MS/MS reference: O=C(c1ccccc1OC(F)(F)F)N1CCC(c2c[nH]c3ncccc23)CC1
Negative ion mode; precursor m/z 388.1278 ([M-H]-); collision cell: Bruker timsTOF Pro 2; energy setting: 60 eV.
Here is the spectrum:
84.9908 7 (CF3O-)
117.0452 5 (C7H5N2-)
143.0611 100 (C9H7N2-)
Ion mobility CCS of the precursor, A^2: 194.0
